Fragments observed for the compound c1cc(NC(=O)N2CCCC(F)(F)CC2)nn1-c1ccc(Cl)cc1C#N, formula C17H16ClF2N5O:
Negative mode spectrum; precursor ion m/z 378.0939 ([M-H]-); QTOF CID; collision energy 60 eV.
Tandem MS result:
- MODERATE, 5-30%: 135.997 136.019 151.991 166.017 171.996 176.002 190.017 191.998 202.018 [C10H5ClN3-] 217.029 243.008 [C11H4ClN4O-]
- MAJOR, >30%: 151.007 164.026 [C10H2N3-] 175.007 [C9H4ClN2-] 200.003 216.022
